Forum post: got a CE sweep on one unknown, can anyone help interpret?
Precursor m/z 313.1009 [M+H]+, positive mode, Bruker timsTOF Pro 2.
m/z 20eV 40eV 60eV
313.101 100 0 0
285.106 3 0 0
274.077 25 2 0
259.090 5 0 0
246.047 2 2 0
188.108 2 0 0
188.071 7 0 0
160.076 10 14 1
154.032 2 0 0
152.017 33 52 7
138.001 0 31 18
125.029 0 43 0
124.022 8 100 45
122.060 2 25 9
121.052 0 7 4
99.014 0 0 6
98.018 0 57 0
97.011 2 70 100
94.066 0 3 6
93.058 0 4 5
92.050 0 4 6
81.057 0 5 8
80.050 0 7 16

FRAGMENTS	274.077 C14H14N2O2S+; 160.076 C10H10NO+; 152.017 C7H6NOS+; 138.001 C6H4NOS+; 125.029 C6H7NS+; 124.022 C6H6NS+; 122.060 C7H8NO+
FORMULA	C17H16N2O2S
SMILES	c1nc(C2CC2)c(C(=O)N(C)c2ccc(OCC#C)cc2)s1
NAME	4-cyclopropyl-N-methyl-N-[4-(prop-2-yn-1-yloxy)phenyl]-1,3-thiazole-5-carboxamide
